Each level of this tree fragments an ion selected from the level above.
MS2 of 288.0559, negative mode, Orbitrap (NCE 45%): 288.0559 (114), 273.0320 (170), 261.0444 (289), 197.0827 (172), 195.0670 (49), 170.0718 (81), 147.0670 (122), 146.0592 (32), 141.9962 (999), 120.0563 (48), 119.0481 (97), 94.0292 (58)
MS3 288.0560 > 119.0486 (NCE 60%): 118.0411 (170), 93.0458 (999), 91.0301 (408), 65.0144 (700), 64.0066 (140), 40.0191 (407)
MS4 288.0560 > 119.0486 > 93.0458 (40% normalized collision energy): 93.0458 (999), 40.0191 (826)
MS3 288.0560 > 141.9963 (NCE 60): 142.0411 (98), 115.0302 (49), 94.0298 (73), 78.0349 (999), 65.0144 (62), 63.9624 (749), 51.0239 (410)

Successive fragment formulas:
C12H10N5O2S- -(C6H5N2O2S)-> C6H5N3- -(CN)-> C5H5N2-
C12H10N5O2S- -(C7H6N4)-> C5H4NO2S-
Adduct: [M-H]-
Formula: C12H11N5O2S
Smiles: Cc1cnn2cc(NS(=O)(=O)c3cccnc3)cnc12
